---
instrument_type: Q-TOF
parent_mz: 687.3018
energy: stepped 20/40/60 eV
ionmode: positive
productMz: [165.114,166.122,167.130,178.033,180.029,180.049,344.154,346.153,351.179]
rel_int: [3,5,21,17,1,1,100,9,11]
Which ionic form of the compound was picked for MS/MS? [2M+H]+
Anyone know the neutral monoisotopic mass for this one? 343.1467
Neutral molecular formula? C17H21N5OS
Can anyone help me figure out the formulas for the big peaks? 344.154 C17H22N5OS+, 178.033 C9H8NOS+, 167.130 C8H15N4+
Detected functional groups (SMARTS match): tertiary amine; thiophene
Propose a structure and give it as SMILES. c1cc(-c2nc(CN3CCn4c(nnc4C(C)C)C3)c(C)o2)cs1
